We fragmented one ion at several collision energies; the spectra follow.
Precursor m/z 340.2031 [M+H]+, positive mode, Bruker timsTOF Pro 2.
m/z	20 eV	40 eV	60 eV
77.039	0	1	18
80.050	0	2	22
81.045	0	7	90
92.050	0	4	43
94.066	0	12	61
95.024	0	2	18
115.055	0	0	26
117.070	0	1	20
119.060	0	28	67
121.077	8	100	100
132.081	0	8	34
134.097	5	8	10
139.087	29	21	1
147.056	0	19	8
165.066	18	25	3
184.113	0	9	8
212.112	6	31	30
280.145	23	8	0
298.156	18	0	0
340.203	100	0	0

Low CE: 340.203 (C20H26N3O2+) most intense. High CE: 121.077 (C7H9N2+) most intense.
- Assign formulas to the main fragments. 298.156 C17H20N3O2+, 280.145 C17H18N3O+, 165.066 C8H9N2O2+, 147.056 C8H7N2O+, 139.087 C7H11N2O+, 134.097 C9H12N+, 132.081 C9H10N+, 121.077 C7H9N2+
- State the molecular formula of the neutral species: C20H25N3O2
- Structural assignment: CC(C)n1nccc1C1OCCC1C(=O)Nc1ccc2c(c1)CCC2
